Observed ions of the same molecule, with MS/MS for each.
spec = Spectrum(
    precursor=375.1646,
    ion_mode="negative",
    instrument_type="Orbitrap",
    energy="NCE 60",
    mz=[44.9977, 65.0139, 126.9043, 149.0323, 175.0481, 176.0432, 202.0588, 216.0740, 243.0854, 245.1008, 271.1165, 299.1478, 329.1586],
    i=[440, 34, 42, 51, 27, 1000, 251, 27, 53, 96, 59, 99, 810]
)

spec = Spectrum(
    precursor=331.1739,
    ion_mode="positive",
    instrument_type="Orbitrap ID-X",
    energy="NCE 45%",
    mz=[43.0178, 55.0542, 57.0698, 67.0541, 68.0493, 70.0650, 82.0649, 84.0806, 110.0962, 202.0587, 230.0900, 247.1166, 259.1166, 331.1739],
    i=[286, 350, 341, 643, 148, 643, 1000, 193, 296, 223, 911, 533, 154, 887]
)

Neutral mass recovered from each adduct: 330.1664 from 375.1646 as [M+HCOO]-; 330.1666 from 331.1739 as [M+H]+.
FORMULA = C15H21F3N4O
FRAGMENTS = from the [M+HCOO]- precursor, 329.1586 C15H20F3N4O-; 299.1478 C14H18F3N4-; 245.1008 C10H12F3N4-; 202.0588 C8H7F3N3-; 176.0432 C6H5F3N3-
SMILES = Cc1nc(NC2CCN(C3CCOCC3)C2)cc(C(F)(F)F)n1
